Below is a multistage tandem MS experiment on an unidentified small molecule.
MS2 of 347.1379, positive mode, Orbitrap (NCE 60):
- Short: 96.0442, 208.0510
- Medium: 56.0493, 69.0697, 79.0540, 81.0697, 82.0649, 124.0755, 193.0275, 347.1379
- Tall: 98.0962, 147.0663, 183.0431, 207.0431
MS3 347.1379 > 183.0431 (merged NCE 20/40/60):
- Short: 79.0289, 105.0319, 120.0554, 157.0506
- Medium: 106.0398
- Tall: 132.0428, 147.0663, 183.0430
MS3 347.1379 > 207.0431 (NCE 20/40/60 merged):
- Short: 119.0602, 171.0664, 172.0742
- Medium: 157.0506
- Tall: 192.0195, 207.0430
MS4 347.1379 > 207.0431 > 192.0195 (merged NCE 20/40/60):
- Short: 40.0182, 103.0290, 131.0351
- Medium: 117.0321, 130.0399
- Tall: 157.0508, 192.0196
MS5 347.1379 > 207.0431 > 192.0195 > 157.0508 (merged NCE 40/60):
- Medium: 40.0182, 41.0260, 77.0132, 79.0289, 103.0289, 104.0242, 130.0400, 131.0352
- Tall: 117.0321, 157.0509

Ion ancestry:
C16H20ClN6O+ -(C9H12N2O)-> C7H8ClN4+
C16H20ClN6O+ -(C7H12N2O)-> C9H8ClN4+ -(CH3)-> C8H5ClN4+ -(Cl)-> C8H5N4+
1. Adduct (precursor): [M+H]+
2. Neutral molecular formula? C16H19ClN6O
3. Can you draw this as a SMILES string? CC1CCN(C(=O)CC#N)CC1N(C)c1nc(Cl)nc2[nH]ccc12
